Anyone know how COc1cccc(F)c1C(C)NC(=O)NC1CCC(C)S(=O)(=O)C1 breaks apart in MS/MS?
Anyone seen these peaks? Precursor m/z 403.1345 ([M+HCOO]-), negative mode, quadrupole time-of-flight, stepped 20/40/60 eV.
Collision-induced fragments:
#Mass  RA
63.9617  4
78.9861  27
107.0178  12
125.0961  2
133.0420  4
145.0334  13
154.0683  4
162.0623  4
179.0622  25
187.0525  6
187.0984  4
191.0830  90
294.1181  11
325.0975  3
325.1031  5
337.1218  78
343.1113  6
357.1299  100
403.1340  71
